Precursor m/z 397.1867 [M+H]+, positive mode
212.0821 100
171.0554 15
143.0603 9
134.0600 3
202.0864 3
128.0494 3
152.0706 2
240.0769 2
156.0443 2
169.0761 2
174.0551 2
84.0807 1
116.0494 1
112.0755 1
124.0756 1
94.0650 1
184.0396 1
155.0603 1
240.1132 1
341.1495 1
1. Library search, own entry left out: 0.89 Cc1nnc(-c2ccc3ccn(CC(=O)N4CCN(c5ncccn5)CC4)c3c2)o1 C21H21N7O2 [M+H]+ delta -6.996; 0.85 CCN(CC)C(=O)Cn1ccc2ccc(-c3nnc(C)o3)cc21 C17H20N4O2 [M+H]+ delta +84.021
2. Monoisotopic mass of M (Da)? 396.1798
3. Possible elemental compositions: C21H24N4O4 (-0.8 ppm), C14H26F6N4S (+3.0 ppm), C16H27F3N4O2S (-3.2 ppm), C24H23F3N2 (-4.8 ppm); 50 CHNOPSFCl formulas within 5 ppm
4. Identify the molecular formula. C21H24N4O4
5. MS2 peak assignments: 212.0821 C12H10N3O+; 171.0554 C10H7N2O+; 143.0603 C9H7N2+; 134.0600 C8H8NO+
6. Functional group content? ester; amide; benzene ring; indole; piperidine
7. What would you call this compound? ETHYL 1-{2-[6-(5-METHYL-1,3,4-OXADIAZOL-2-YL)-1H-INDOL-1-YL]ACETYL}PIPERIDINE-3-CARBOXYLATE
8. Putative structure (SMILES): CCOC(=O)C1CCCN(C(=O)Cn2ccc3ccc(-c4nnc(C)o4)cc32)C1
9. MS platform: Orbitrap ID-X
10. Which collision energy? NCE 60
